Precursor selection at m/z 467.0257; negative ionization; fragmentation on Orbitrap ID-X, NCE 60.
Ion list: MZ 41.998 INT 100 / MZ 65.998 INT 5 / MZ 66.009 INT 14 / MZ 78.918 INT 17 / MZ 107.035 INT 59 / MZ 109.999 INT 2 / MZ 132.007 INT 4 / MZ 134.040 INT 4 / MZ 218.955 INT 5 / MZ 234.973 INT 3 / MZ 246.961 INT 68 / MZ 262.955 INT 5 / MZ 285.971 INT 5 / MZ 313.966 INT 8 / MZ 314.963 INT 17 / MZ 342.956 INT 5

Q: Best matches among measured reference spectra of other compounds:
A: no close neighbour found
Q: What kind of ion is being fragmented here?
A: [M-H]-
Q: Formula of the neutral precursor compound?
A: C20H14BrFN6O2
Q: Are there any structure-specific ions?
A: 78.918 = bromide, 41.998 = cyanate
Q: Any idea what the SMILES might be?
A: Cn1c(=O)[nH]c(=O)c2c1n1c(-c3ccc(Br)cc3)nnc1n2Cc1ccc(F)cc1
